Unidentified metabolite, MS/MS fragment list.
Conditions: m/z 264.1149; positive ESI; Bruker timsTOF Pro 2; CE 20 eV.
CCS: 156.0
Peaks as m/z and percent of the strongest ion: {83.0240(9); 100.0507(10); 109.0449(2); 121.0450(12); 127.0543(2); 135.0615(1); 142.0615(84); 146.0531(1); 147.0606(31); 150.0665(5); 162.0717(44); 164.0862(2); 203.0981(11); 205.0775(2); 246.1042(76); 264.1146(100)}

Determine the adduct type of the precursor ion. [M+H]+. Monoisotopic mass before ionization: 263.1070. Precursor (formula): C13H15FN3O2+. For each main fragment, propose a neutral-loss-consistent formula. 246.1042 C13H13FN3O+; 162.0717 C10H9FN+; 147.0606 C10H8F+; 142.0615 C5H8N3O2+; 121.0450 C8H6F+. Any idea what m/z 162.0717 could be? C10H9FN+. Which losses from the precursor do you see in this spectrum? H2O (water) to 246.1042. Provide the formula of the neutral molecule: C13H14FN3O2. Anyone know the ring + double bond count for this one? 8. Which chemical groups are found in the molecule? alcohol, aniline nitrogen, benzene ring, pyrrolidine, aryl fluoride. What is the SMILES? Cc1nnc(N2CC(O)CC2c2ccc(F)cc2)o1.
